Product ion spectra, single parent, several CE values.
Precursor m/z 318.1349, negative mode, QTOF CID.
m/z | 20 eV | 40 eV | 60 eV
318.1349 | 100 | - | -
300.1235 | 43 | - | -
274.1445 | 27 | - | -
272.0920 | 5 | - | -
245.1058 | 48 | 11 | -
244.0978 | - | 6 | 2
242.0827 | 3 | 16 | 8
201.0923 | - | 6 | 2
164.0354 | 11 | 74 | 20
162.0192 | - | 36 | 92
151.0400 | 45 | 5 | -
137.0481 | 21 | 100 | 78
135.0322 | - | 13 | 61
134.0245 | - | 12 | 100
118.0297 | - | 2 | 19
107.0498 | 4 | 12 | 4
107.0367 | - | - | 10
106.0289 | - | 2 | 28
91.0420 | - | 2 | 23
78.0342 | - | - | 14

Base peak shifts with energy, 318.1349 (C17H20NO5-) first, then 134.0245 (C7H4NO2-) at the top of the ramp.
Adduct	[M-H]-
Fragments	300.1235 C17H18NO4-, 274.1445 C16H20NO3-, 245.1058 C14H15NO3-, 242.0827 C14H12NO3-, 164.0354 C8H6NO3-, 162.0192 C8H4NO3-, 151.0400 C8H7O3-, 137.0481 C7H7NO2-
Formula	C17H21NO5
Smiles	CCOc1ccc(NC(=O)C2CC=CCC2C(=O)O)cc1CO
